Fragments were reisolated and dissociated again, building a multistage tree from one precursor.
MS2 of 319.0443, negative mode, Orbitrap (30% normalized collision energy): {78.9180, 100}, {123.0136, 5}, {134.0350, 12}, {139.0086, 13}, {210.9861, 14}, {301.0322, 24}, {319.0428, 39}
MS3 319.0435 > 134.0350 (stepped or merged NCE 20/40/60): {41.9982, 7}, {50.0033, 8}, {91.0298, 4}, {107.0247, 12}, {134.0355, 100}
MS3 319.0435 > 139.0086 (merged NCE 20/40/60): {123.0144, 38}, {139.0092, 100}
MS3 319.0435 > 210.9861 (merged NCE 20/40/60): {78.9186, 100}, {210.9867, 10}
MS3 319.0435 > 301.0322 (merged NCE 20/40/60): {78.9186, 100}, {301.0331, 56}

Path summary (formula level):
C15H16BrN2O- -(C7H8O)-> C8H8BrN2-
Adduct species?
[M-H]-
MolecularFormula:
C15H17BrN2O
What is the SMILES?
CC(=NNC(=O)C1CC12CCC2)c1ccc(Br)cc1
